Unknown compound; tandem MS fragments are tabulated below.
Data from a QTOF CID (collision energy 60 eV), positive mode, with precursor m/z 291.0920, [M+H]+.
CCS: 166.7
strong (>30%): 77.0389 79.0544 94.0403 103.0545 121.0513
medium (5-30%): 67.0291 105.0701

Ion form [M+H]+; neutral M computed as 291.0920 - 1.0073 = 290.0847.
formula_candidates=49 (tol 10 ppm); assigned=C13H14N4O2S; error=+3.4 ppm; rdbe=9
Sub-formulas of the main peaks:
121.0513 C5H5N4+, loss of C8H10O2S
103.0545 C8H7+, loss of C5H8N4O2S
94.0403 C4H4N3+, loss of C9H11NO2S
79.0544 C6H7+, loss of C7H8N4O2S
77.0389 C6H5+, loss of C7H10N4O2S; phenyl
Compound: S(=O)(=O)(Nc1c(C#N)cnn1C)c1cccc(CC)c1; Formula: C13H14N4O2S
